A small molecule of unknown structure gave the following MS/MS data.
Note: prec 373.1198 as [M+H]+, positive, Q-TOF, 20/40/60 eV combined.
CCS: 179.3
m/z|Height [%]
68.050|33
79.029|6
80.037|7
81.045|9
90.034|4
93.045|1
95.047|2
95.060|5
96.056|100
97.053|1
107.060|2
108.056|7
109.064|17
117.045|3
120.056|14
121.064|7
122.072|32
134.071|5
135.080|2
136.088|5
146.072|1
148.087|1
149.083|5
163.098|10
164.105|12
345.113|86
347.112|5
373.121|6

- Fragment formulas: 163.098 C8H11N4+; 122.072 C6H8N3+; 120.056 C6H6N3+; 96.056 C4H6N3+; 68.050 C4H6N+
- What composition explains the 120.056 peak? C6H6N3+
- Which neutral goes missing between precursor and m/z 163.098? C7H6N4O2S
- Formula: C15H16N8O2S
- Which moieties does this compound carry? aniline nitrogen, sulfonamide, benzene ring, piperazine
- SMILES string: O=S(=O)(c1cccc(-n2cnnn2)c1)N1CCN(c2cnccn2)CC1
